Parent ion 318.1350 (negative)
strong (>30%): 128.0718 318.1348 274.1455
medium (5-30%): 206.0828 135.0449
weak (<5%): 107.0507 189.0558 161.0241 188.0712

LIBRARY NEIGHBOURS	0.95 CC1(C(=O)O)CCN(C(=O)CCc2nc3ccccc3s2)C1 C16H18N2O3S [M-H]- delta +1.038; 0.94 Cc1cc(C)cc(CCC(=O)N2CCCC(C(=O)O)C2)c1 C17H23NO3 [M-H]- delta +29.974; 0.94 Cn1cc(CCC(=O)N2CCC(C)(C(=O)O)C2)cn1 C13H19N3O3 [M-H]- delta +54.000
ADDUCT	[M-H]-
FORMULA	C17H21NO5
FRAGMENTS	274.1455 C16H20NO3-; 206.0828 C11H12NO3-; 128.0718 C6H10NO2-
NEUTRAL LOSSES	CO2 (carbon dioxide) to 274.1455
NAME	1-[3-(2,3-dihydro-1,4-benzodioxin-6-yl)propanoyl]piperidine-3-carboxylic acid
SMILES	O=C(O)C1CCCN(C(=O)CCc2ccc3c(c2)OCCO3)C1
INSTRUMENT	Bruker timsTOF Pro 2
COLLISION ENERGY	20/40/60 eV combined
CCS	174.3
